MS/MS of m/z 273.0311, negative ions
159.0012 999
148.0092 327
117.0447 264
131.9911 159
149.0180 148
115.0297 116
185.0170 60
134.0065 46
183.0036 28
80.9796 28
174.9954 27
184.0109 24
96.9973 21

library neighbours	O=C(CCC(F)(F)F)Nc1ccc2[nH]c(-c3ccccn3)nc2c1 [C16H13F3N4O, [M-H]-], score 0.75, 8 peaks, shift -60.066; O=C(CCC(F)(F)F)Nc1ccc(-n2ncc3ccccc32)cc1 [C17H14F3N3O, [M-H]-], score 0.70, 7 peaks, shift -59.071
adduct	[M-H]-
formula	C11H9F3N2OS
fragments	185.0170 C10H5N2S-, 159.0012 C8H3N2S-, 149.0180 C7H5N2S-, 148.0092 C7H4N2S-, 134.0065 C7H4NS-, 131.9911 C7H2NS-
groups	amide, benzene ring, trifluoromethyl
smiles	O=C(CCC(F)(F)F)Nc1ccc2sncc2c1
name	N-(1,2-benzothiazol-5-yl)-4,4,4-trifluorobutanamide
instrument	Bruker timsTOF Pro 2
collision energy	60 eV
ccs	177.6
